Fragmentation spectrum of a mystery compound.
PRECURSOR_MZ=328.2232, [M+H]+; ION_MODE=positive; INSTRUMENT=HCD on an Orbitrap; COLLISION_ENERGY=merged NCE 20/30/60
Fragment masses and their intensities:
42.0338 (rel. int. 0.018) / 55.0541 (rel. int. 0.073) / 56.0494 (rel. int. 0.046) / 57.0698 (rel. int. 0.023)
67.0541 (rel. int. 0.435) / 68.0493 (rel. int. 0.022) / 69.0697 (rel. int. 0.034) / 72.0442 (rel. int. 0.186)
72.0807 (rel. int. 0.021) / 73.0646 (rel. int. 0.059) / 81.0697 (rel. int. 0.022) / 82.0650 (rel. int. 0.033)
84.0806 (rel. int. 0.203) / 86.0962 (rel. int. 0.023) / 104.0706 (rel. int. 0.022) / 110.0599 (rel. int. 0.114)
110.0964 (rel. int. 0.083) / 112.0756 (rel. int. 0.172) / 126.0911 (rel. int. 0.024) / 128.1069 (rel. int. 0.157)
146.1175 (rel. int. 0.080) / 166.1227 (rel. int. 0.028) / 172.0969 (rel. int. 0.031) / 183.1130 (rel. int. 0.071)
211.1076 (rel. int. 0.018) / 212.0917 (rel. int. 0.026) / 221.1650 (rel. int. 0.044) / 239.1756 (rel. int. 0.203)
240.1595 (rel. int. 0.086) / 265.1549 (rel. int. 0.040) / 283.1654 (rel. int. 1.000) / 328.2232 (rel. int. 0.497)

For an [M+H]+ ion, the uncharged species has mass 328.2232 - 1.0073 = 327.2159 Da.
Mass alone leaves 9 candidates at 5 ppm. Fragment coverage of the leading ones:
C16H29N3O4 +0.4 ppm, 99%
C14H31F2N3OS +1.0 ppm, 60%
C9H29N9O2S -1.7 ppm, 58%
C10H30N7O3P +3.5 ppm, 39%
Annotation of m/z 239.1756 as C13H23N2O2+ requires C16H29N3O4; C14H31F2N3OS cannot supply it.
Formula C16H29N3O4 matches the most product ion signal (+0.4 ppm, 4 rings plus double bonds).
Observed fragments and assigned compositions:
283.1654 C14H23N2O4+, loss of dimethylamine or ethylamine (C2H7N)
239.1756 C13H23N2O2+, loss of C3H7NO2
128.1069 C7H14NO+, loss of C9H16N2O3
112.0756 C6H10NO+, loss of C10H20N2O3
84.0806 C5H10N+, loss of C11H20N2O4; tetrahydropyridinium (piperidine type)
72.0442 C3H6NO+, loss of C13H24N2O3
67.0541 C5H7+, loss of C11H23N3O4
Candidate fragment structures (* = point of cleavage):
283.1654 *C(=O)N1CCC(C(=O)N2CC(CO)OC(C)(C)C2)CC1
239.1756 *CC1CN(C(=O)C2CCN(*)CC2)CC(C)(C)O1
128.1069 *CC1CN(*)CC(C)(C)O1
84.0806 *C1CCN(*)CC1
Taken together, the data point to O1C(CO)CN(C(=O)C2CCN(C(=O)N(C)C)CC2)CC1(C)C (C16H29N3O4).
